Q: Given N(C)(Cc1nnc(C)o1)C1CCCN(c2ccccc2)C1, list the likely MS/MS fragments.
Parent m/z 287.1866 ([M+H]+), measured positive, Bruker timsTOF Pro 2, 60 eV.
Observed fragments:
m/z = 77.0395 79.0553 91.0548 103.0550 104.0502 106.0659 115.0542 117.0578 118.0658 128.0623 130.0657 132.0815 143.0738 144.0813 145.0888 146.0973 156.0814 158.0970 160.1128
relative abundance = 86 3 16 2 100 14 4 21 52 3 56 71 10 20 9 8 4 50 53
assignment = [C6H5+] [C6H7+] [C7H7+] [C8H7+] [C7H6N+] [C7H8N+] [C9H7+] [C8H7N+] [C8H8N+] [C10H8+] [C9H8N+] [C9H10N+] [C10H9N+] [C10H10N+] [C10H11N+] [C10H12N+] [C11H10N+] [C11H12N+] [C11H14N+]
CCS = 163.5
